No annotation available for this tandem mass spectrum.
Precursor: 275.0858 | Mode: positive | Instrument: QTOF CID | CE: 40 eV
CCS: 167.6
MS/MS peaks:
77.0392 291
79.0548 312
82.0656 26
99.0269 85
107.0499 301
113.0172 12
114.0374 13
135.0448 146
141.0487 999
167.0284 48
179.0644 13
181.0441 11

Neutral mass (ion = [M+H]+): 275.0858 - 1.0073 = 274.0785 Da.
Accurate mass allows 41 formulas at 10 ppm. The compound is C14H14N2O2S (+3.4 ppm, 9 rings plus double bonds).
Fragment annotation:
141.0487 C6H9N2S+, loss of C8H6O2
135.0448 C8H7O2+, loss of C6H8N2S
107.0499 C7H7O+, loss of C7H8N2OS
79.0548 C6H7+, loss of C8H8N2O2S
77.0392 C6H5+, loss of C8H10N2O2S
Putative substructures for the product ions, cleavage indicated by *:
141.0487 *Nc1nc2c(s1)CCC2
135.0448 *C(=O)C1CC1c1ccco1
107.0499 *C1CC1c1ccco1
The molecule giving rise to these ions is O=C(Nc1nc2c(s1)CCC2)C1CC1c1ccco1 (C14H14N2O2S).
